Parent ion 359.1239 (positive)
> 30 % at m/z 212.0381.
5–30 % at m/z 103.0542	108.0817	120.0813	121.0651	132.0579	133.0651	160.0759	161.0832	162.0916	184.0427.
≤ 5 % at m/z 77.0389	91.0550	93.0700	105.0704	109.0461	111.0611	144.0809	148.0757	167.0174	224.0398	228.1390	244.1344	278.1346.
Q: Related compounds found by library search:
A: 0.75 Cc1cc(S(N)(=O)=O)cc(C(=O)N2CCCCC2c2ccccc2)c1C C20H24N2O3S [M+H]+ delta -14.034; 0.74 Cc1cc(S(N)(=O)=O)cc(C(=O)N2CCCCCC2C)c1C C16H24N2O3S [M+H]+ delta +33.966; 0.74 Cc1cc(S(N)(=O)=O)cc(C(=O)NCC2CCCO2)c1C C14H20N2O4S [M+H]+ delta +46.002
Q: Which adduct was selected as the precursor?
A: [M+H]+
Q: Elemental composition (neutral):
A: C16H20F2N2O3S
Q: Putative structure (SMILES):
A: Cc1cc(S(N)(=O)=O)cc(C(=O)N2CCC3(C)C(C2)C3(F)F)c1C
Q: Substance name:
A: 3-{7,7-difluoro-6-methyl-3-azabicyclo[4.1.0]heptane-3-carbonyl}-4,5-dimethylbenzene-1-sulfonamide
Q: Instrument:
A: Bruker timsTOF Pro 2
Q: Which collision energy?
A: 40 eV
Q: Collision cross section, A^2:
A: 183.9
